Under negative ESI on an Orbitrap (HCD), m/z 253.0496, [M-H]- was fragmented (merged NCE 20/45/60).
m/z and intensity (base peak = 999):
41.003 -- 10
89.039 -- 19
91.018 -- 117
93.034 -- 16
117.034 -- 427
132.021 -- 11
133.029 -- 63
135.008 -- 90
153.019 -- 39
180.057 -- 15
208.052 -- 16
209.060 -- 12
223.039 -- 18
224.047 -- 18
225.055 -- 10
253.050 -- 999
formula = C15H10O4
smiles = O=c1cc(-c2ccc(O)cc2)oc2cc(O)ccc12
name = 7,4'-Dihydroxyflavone
